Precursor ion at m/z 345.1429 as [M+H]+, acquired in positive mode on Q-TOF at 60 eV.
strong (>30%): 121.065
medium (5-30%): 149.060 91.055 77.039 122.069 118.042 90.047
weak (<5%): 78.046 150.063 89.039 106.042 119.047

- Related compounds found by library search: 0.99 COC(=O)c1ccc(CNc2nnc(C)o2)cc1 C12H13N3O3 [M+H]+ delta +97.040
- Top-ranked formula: C16H19F3N2O3
- Characteristic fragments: 91.055 = benzyl/tropylium; 77.039 = phenyl
- Number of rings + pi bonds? 7
- What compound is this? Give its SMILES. COC(=O)c1ccc(CN2CCCC2C(=O)NCC(F)(F)F)cc1
- Molecule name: methyl 4-({2-[(2,2,2-trifluoroethyl)carbamoyl]pyrrolidin-1-yl}methyl)benzoate
